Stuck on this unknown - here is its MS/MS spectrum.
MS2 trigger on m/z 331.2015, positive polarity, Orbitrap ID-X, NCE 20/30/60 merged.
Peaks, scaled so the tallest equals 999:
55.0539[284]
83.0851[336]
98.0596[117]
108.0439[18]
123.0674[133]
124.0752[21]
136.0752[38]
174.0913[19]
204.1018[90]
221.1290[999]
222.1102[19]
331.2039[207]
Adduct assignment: [M+H]+
Elemental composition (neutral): C19H26N2O3
Elucidated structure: C1C(=O)N(c2ccc(OC)cc2)CC1CNC(=O)C1CCCCC1
